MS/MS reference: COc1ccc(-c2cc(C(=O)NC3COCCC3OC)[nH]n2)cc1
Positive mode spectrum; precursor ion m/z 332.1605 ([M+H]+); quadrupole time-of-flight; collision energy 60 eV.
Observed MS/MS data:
Strong (over 30%): 146.061. Medium (5 to 30%): 201.067 [C11H9N2O2+]	91.055 [C7H7+]	173.072 [C10H9N2O+]. Weak (up to 5%): 116.050	186.043 [C10H6N2O2+]	103.043	117.058	158.048 [C9H6N2O+]	145.066	77.039 [C6H5+].
CCS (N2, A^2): 182.2
